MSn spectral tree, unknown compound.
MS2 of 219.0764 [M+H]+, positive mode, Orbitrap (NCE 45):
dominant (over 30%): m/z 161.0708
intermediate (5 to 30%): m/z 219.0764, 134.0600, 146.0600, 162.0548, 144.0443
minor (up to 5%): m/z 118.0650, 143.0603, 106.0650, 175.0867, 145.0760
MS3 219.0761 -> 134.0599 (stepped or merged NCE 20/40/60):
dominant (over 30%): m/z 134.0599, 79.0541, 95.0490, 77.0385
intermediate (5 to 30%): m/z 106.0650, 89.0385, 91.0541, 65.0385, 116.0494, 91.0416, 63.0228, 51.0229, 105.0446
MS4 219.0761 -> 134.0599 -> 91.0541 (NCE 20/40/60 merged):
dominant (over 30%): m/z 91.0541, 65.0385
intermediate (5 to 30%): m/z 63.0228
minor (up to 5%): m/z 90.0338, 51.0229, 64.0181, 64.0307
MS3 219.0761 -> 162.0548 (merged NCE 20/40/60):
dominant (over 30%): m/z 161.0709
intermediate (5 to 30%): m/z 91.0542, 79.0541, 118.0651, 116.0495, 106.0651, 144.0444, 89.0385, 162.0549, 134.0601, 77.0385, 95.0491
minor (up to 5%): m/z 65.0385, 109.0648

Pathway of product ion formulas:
C11H11N2O3+ -(C2H3NO)-> C9H8NO2+
Q: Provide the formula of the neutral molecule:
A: C11H10N2O3
Q: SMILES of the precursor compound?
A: Cc1cccc2c(=O)n(CC(=O)O)cnc12
